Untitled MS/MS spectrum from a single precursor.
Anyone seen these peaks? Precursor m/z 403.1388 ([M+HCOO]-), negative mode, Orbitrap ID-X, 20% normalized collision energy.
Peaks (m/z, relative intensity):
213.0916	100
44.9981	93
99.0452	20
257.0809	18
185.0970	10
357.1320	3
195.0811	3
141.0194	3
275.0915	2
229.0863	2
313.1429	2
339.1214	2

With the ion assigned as [M+HCOO]-, the free molecule has mass 403.1388 - 44.9982 = 358.1406.
40 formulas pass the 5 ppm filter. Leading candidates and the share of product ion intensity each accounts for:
C21H23FO2S +0.9 ppm, 100%
C10H20F2N6O6 -1.8 ppm, 100%
C11H21F3N6O2S +2.0 ppm, 100%
C20H22O6 -2.9 ppm, 100%
C16H18N6O4 +4.6 ppm, 100%
Coverage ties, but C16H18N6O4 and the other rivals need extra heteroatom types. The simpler C20H22O6 is right (-2.9 ppm; RDBE 10).
Fragment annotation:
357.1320 C20H21O6-, loss of formic acid from the adduct (CH2O2)
257.0809 C15H13O4-, loss of C6H10O4
213.0916 C14H13O2-, loss of C7H10O6
195.0811 C14H11O-, loss of C7H12O7
185.0970 C13H13O-, loss of C8H10O7
99.0452 C5H7O2-, loss of C16H16O6
44.9981 CHO2-, loss of C20H22O6
Parts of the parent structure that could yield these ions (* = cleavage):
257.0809 *C1C(C)=C2C(=O)C=C(C)C2C2OC(=O)C(=C)C2C1O
99.0452 *OC(=O)C(C)=CC
State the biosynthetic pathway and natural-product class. Terpenoids > Sesquiterpenoids
Assigned: Deoxypumilin / C20H22O6 / C=C1C(=O)OC2C3C(C)=CC(=O)C3=C(C)C(OC(=O)C(C)=CC)C(O)C12
